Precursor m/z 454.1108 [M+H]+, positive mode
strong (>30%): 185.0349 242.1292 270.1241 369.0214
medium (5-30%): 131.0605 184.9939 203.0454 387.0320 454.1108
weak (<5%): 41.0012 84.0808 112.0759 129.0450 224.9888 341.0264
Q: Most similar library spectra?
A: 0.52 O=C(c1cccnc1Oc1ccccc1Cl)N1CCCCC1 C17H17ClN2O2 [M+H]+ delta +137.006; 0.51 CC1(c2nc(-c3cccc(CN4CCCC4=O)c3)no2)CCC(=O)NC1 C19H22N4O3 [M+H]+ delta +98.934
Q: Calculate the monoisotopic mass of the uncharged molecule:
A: 453.1026
Q: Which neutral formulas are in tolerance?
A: C13H22ClFN9O2PS (+1.7 ppm), C27H17ClFN3O (-2.0 ppm), C22H20ClN5O2S (+2.0 ppm), C16H22ClF2N5O4S (-3.1 ppm); 146 CHNOPSFCl formulas within 5 ppm
Q: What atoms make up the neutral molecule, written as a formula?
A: C22H20ClN5O2S
Q: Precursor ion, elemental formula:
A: C22H21ClN5O2S+
Q: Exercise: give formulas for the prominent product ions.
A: 369.0214 C17H10ClN4O2S+; 270.1241 C15H16N3O2+; 242.1292 C14H16N3O+; 185.0349 C10H5N2O2+; 131.0605 C8H7N2+
Q: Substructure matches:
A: amide; benzene ring; piperidine; pyrazole; thiazole; aryl chloride
Q: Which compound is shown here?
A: N~1~-(6-CHLORO-1,3-BENZOTHIAZOL-2-YL)-2-[3-(PIPERIDINOCARBONYL)-1H-INDAZOL-1-YL]ACETAMIDE
Q: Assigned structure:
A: s1c(NC(=O)Cn2nc(C(=O)N3CCCCC3)c3ccccc32)nc2ccc(Cl)cc12
Q: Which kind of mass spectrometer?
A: Orbitrap ID-X
Q: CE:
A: NCE 30
